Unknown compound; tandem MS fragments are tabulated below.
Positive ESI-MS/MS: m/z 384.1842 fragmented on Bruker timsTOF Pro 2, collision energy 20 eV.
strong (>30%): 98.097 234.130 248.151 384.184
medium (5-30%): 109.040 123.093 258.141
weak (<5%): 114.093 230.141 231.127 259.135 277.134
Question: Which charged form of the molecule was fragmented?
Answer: [M+H]+
Question: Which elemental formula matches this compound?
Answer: C20H22FN5O2
Question: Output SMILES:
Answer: Cn1cc(-c2nc(C3CCCCCN3C(=O)Cc3cccc(F)c3)no2)cn1
